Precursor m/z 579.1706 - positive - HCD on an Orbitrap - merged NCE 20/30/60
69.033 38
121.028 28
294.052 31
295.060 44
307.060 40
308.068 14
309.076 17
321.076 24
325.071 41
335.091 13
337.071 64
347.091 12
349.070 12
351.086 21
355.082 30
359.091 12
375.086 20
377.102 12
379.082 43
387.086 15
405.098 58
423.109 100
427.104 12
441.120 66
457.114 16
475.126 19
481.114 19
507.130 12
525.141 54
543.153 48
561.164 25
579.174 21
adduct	[M+H]+
candidate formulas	C27H30O14 (-0.4 ppm), C23H25F6N6O3P (+0.6 ppm), C29H32F2O6S2 (+4.3 ppm); 406 CHNOPSFCl formulas within 5 ppm
formula	C27H30O14
fragments	441.120 C23H21O9+; 423.109 C23H19O8+; 337.071 C19H13O6+
class	Phenylpropanoids and polyketides / Flavonoids
np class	Shikimates and Phenylpropanoids / Flavonoids
smiles	CC1OC(c2c(O)c(C3OC(CO)C(O)C(O)C3O)c3oc(-c4ccc(O)cc4)cc(=O)c3c2O)C(O)C(O)C1O
name	Isoviolanthin
